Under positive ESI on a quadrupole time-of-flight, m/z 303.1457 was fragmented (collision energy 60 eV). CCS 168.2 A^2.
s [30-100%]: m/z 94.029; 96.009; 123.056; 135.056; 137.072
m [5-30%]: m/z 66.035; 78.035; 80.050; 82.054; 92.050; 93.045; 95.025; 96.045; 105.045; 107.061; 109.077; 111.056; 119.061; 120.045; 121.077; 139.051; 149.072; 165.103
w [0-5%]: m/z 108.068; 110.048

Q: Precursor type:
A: [M+H]+
Q: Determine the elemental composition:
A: C15H18N4O3
Q: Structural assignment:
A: CCOc1cccc(N2CCN(C(=O)c3ccon3)CC2)n1
